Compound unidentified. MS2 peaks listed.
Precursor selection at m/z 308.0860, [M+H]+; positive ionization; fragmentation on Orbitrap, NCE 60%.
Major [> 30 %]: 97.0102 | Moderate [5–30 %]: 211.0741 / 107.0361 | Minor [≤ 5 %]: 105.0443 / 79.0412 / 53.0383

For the [M+H]+ case the neutral comes to 308.0860 - 1.0073 = 307.0787 Da.
Mass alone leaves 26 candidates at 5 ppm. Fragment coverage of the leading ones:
C14H14FN3O2S -1.1 ppm, 100%
C9H15ClFN7S +1.6 ppm, 100%
C17H13N3OS +2.6 ppm, 100%
Fragment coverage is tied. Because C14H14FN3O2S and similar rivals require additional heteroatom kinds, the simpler C17H13N3OS is chosen (+2.6 ppm; RDBE 13).
Working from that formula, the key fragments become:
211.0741 C12H9N3O+, loss of C5H5S
105.0443 C6H5N2+, loss of C11H9NOS
97.0102 C5H5S+, loss of C12H9N3O
Assign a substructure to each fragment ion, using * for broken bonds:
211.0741 *Nc1ccc2oc(-c3cccnc3)nc2c1
97.0102 *Cc1cccs1
Solution: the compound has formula C17H13N3OS and SMILES c1c(NCc2cccs2)ccc2oc(-c3cccnc3)nc12.
